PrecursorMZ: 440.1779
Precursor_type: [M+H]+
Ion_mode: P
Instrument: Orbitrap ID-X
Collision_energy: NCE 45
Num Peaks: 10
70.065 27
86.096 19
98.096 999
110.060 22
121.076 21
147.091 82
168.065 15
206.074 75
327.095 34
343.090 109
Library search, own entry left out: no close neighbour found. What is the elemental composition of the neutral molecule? C21H24F3N3O4. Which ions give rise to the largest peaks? 343.090 C15H14F3N2O4+, 327.095 C15H14F3N2O3+, 147.091 C9H11N2+, 98.096 C6H12N+. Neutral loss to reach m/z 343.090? C6H11N. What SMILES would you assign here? COc1cn(CC(=O)Nc2ccc(OC(F)(F)F)cc2)c(CN2CCCCC2)cc1=O.
